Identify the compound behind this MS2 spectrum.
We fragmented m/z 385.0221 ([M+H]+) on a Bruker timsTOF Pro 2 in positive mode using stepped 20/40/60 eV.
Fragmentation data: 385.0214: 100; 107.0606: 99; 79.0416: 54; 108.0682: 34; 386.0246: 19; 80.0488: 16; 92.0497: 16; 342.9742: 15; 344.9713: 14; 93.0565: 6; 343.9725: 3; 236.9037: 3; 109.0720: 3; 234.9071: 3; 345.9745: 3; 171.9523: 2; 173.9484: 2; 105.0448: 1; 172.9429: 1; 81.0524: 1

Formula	C15H17BrN2O3S
Groups	sulfonamide, benzene ring, pyridine, aryl bromide
Name	4-bromo-3-propoxy-N-[(pyridin-3-yl)methyl]benzene-1-sulfonamide
Smiles	c1(S(=O)(=O)NCc2cccnc2)ccc(Br)c(OCCC)c1
